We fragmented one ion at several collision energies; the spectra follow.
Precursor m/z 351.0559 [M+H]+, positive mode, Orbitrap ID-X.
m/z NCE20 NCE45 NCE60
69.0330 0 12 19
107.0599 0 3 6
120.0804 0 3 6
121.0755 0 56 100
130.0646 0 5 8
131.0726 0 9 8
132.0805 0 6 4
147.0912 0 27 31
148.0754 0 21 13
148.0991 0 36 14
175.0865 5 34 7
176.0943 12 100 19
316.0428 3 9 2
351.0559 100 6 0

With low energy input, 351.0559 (C16H16ClN2O3S+) is the prominent product ion; with high energy input, 121.0755 (C7H9N2+) is.
1. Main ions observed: 176.0943 C10H12N2O+, 175.0865 C10H11N2O+, 148.0991 C9H12N2+, 148.0754 C9H10NO+, 147.0912 C9H11N2+, 121.0755 C7H9N2+, 69.0330 C4H5O+
2. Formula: C16H15ClN2O3S
3. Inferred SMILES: O=C1CCCN1c1cccc(NS(=O)(=O)c2cccc(Cl)c2)c1
